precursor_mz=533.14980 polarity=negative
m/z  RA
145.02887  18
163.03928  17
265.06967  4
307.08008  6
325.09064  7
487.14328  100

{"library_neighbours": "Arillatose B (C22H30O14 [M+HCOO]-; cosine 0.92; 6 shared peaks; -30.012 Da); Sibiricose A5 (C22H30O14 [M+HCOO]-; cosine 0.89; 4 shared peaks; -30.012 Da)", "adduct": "[M+HCOO]-", "neutral_mass": "488.1530", "candidate_formulas": "C21H28O13 (-2.9 ppm), C11H22F6N10O3S (+3.0 ppm), C25H27F2N2O2PS (+3.5 ppm); 199 CHNOPSFCl formulas within 5 ppm", "formula": "C21H28O13", "fragments": "487.14328 C21H27O13-; 325.09064 C15H17O8-; 307.08008 C15H15O7-; 265.06967 C13H13O6-; 163.03928 C9H7O3-; 145.02887 C9H5O2-", "diagnostic_ions": "163.03928 = coumarate", "class": "Cinnamic acids and derivatives / Hydroxycinnamic acids and derivatives", "smiles": "O=C(C=Cc1ccc(O)cc1)OCC1OC(OC2(CO)OC(CO)C(O)C2O)C(O)C(O)C1O", "instrument": "Orbitrap ID-X", "collision_energy": "NCE 20%"}
